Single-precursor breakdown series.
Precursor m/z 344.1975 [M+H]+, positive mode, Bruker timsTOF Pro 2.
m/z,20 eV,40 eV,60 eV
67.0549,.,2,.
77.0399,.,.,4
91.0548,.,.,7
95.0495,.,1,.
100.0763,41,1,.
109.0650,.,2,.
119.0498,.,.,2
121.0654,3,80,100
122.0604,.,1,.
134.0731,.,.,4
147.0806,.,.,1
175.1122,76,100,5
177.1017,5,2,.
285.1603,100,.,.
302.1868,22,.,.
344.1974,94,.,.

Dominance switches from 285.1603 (C17H21N2O2+) to 121.0654 (C8H9O+) across the collision energy range.
Base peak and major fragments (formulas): 302.1868 C17H24N3O2+, 285.1603 C17H21N2O2+, 175.1122 C12H15O+, 121.0654 C8H9O+, 100.0763 C5H10NO+
Which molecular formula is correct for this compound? C19H25N3O3
What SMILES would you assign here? COc1ccc(C2(c3nc(C(C)(C)NC(C)=O)no3)CCCC2)cc1
Give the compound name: N-(2-{5-[1-(4-methoxyphenyl)cyclopentyl]-1,2,4-oxadiazol-3-yl}propan-2-yl)acetamide
